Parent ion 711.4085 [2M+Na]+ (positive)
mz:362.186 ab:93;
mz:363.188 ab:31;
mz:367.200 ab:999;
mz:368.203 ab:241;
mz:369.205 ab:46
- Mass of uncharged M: 344.2100
- What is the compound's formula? C20H28N2O3
- Product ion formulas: 367.200 C20H28N2NaO3+
- Which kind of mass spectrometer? Bruker timsTOF Pro 2
- Collision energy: 40 eV
- CCS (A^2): 256.2
